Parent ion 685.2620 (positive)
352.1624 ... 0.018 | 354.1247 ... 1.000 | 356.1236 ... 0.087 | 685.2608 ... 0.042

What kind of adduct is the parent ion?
[2M+Na]+
Elemental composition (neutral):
C17H21N3O2S
Parent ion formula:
C34H42N6NaO4S2+
Instrument:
Bruker timsTOF Pro 2
Energy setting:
20 eV
CCS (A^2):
257.6
